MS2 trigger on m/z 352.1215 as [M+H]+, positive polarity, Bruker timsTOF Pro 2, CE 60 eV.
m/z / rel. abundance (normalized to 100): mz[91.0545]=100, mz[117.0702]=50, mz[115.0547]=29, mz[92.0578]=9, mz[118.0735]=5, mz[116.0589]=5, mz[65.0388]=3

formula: C20H18ClN3O
smiles: O=c1c(Cl)c(NC2CCc3ccccc32)cnn1Cc1ccccc1
